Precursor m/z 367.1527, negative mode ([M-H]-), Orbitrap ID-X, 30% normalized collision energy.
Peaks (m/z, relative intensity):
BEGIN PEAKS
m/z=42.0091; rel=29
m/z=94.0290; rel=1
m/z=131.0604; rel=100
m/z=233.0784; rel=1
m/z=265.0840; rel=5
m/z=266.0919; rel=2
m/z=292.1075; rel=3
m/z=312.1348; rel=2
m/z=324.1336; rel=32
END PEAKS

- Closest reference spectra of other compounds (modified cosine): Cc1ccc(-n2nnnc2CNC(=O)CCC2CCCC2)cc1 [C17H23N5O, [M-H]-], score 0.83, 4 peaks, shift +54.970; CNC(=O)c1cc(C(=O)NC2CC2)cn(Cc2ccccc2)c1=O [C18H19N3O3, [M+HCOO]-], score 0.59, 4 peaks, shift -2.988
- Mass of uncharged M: 368.1597
- Which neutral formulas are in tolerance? C18H20N6O3 (+0.8 ppm), C13H21ClN10O (+3.1 ppm), C12H21N10O2P (+3.6 ppm); 40 CHNOPSFCl formulas within 5 ppm
- Elemental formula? C18H20N6O3
- In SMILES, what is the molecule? n1ccc(C(=O)NCc2nnnn2-c2ccc(C)cc2)cc1OCCOC
